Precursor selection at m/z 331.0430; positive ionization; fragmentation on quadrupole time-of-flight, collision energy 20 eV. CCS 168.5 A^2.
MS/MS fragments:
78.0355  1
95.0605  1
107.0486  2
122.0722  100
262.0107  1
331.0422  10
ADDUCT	[M+H]+
FORMULA	C12H12ClFN4O2S
SMILES	Clc1cc(F)ccc1S(=O)(=O)NC1(c2nnc[nH]2)CCC1
